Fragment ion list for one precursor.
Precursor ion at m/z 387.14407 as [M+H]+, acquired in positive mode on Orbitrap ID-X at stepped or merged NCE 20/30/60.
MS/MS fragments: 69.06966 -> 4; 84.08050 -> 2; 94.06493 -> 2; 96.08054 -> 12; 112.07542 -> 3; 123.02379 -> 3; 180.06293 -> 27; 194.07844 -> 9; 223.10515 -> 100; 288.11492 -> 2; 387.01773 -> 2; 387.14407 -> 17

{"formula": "C17H18F4N4O2", "groups": "amide, tertiary amine, benzene ring, piperidine, trifluoromethyl, aryl fluoride", "smiles": "O=C(NCC(F)(F)F)C1CCN(Cc2noc(-c3ccc(F)cc3)n2)CC1"}
